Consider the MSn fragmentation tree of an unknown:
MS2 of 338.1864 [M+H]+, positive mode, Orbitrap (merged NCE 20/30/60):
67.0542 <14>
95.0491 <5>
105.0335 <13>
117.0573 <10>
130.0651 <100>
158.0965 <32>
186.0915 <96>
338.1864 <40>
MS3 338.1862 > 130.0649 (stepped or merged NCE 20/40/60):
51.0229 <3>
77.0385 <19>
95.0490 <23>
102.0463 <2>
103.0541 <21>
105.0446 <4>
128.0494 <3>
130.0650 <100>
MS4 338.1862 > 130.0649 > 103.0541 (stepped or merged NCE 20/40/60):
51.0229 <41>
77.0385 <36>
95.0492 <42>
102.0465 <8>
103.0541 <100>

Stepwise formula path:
C20H24N3O2+ -(C11H16N2O2)-> C9H8N+ -(CHN)-> C8H7+
Q: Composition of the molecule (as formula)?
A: C20H23N3O2
Q: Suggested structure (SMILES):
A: CN(CCCc1cc(-c2ccccc2)no1)C(=O)C1(C#N)CCCC1
